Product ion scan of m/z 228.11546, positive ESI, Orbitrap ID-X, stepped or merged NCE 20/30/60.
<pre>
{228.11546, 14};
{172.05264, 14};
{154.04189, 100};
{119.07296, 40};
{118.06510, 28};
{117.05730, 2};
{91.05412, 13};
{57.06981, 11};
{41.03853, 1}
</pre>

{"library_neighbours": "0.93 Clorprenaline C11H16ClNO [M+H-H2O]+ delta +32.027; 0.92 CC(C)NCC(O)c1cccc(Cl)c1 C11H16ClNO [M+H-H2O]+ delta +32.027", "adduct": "[M+H]+", "candidate_formulas": "C7H15F2N3O3 (+0.2 ppm), C8H19FNO3P (-2.1 ppm), C12H18ClNO (+2.2 ppm), C9H19ClFNO2 (-2.9 ppm); 6 CHNOPSFCl formulas within 5 ppm", "formula": "C12H18ClNO", "class": "Halobenzenes", "smiles": "CC(C)(C)NCC(O)c1ccccc1Cl", "name": "2-(tert-butylamino)-1-(2-chlorophenyl)ethanol"}
